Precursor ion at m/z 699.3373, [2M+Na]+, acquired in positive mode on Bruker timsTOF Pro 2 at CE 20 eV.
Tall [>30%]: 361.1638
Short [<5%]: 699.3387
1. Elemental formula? C19H22N4O2
2. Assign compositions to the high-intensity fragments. 361.1638 C19H22N4NaO2+
